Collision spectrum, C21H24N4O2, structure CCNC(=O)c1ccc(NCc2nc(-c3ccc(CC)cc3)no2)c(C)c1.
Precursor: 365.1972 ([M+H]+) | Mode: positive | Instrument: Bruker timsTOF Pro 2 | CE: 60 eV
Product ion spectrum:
120.081 ... 100 [C8H10N+] / 91.055 ... 95 [C7H7+] / 146.061 ... 60 [C9H8NO+] / 117.058 ... 58 [C8H7N+] / 191.119 ... 46 [C11H15N2O+] / 148.076 ... 42 [C9H10NO+] / 118.065 ... 37 [C8H8N+] / 117.034 ... 25 [C8H5O+] / 119.073 ... 24 [C8H9N+] / 89.039 ... 23 [C7H5+] / 77.039 ... 16 [C6H5+] / 163.087 ... 15 [C9H11N2O+] / 106.066 ... 15 [C7H8N+] / 131.086 ... 14 / 93.070 ... 13 [C7H9+] / 79.055 ... 12 [C6H7+]
CCS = 205.1
